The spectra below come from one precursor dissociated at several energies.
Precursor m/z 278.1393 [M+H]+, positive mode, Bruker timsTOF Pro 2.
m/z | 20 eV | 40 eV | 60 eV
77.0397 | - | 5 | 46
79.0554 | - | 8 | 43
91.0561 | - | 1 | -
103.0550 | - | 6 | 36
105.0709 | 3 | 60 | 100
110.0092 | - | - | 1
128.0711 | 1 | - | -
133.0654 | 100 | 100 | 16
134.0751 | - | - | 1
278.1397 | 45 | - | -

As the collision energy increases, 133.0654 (C9H9O+) gives way to 105.0709 (C8H9+) as the dominant ion.
Fragments	133.0654 C9H9O+, 105.0709 C8H9+, 103.0550 C8H7+, 79.0554 C6H7+, 77.0397 C6H5+
Formula	C15H19NO4
Smiles	Cc1ccc(C(=O)N2CCC(O)(C(=O)O)CC2)cc1C
